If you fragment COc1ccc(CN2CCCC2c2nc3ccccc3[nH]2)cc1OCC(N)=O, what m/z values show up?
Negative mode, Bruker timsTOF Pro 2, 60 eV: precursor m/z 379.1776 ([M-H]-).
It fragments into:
strong (>30%): 117.0468 [C7H5N2-] 143.0617 [C9H7N2-] 186.1037 [C11H12N3-]
medium (5-30%): 130.0531 131.0613 [C8H7N2-] 133.0158 134.0248 [C7H4NO2-] 136.0397 [C7H6NO2-] 157.0773 [C10H9N2-] 158.0723 [C9H8N3-] 162.0564 [C9H8NO2-] 184.0872 [C11H10N3-]
Collision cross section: 189.7
